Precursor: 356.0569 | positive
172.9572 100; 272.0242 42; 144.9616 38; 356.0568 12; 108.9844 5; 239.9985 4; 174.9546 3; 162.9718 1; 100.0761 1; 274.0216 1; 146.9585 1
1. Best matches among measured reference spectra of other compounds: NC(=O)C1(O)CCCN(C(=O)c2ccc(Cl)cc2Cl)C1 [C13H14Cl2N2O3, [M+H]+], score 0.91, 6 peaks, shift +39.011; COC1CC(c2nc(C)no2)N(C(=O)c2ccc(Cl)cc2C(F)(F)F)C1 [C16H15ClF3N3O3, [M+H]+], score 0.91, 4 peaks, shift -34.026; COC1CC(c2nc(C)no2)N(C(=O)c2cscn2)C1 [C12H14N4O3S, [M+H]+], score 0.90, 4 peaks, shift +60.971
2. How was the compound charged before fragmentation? [M+H]+
3. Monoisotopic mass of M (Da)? 355.0490
4. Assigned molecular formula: C15H15Cl2N3O3
5. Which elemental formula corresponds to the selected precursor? C15H16Cl2N3O3+
6. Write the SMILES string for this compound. COC1CC(c2nc(C)no2)N(C(=O)c2cc(Cl)cc(Cl)c2)C1
7. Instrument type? Bruker timsTOF Pro 2
8. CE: 20/40/60 eV combined
9. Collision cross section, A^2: 180.0
